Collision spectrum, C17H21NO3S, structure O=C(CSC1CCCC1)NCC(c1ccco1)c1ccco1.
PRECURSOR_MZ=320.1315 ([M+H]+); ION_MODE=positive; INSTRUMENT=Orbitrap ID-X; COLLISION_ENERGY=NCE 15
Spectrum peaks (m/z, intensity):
320.131 (6), 252.105 (9), 184.043 (5), 161.059 (100), 160.079 (45), 110.060 (4), 93.033 (3), 92.016 (43)
